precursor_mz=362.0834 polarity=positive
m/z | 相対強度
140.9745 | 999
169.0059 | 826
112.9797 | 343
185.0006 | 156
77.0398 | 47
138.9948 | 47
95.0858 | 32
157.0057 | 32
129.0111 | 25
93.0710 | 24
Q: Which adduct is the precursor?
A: [M+H]+
Q: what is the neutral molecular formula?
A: C15H20ClNO5S
Q: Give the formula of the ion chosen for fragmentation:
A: C15H21ClNO5S+
Q: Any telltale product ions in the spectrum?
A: 77.0398 = phenyl
Q: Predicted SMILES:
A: O=S(=O)(NCCC1CCCCO1)c1cc2c(cc1Cl)OCCO2
Q: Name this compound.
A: 7-chloro-N-[2-(oxan-2-yl)ethyl]-2,3-dihydro-1,4-benzodioxine-6-sulfonamide
Q: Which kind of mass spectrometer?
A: Bruker timsTOF Pro 2
Q: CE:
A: 60 eV
Q: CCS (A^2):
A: 177.5
